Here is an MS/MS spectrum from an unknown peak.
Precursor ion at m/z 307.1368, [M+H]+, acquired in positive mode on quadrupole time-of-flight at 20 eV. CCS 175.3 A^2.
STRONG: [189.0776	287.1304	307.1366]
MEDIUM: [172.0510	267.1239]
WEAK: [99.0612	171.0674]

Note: [M+H]+ assumed; M = 307.1368 - 1.0073 = 306.1295 Da.
10 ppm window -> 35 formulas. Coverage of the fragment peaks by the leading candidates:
C7H18ClF3N8 +0.1 ppm, 93%
C15H16F2N4O +1.0 ppm, 95%
C11H21F3O6 +1.6 ppm, 53%
C15H24F2S2 +2.5 ppm, 58%
C7H20F2N6O3S +3.1 ppm, 68%
The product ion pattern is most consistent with C15H16F2N4O (mass error +1.0 ppm, RDBE 9).
Fragment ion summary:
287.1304 C15H16FN4O+, loss of hydrogen fluoride (FH)
267.1239 C15H15N4O+, loss of F2H2
189.0776 C9H9N4O+, loss of C6H8F2
172.0510 C9H6N3O+, loss of C6H11F2N
99.0612 C6H8F+, loss of C9H9FN4O
Candidate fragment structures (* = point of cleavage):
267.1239 *C1(*)CCC(NC(=O)c2ncn(-c3ccccc3)n2)CC1
189.0776 *NC(=O)c1ncn(-c2ccccc2)n1
172.0510 *C(=O)c1ncn(-c2ccccc2)n1
In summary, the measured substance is O=C(NC1CCC(F)(F)CC1)c1ncn(-c2ccccc2)n1, of composition C15H16F2N4O.
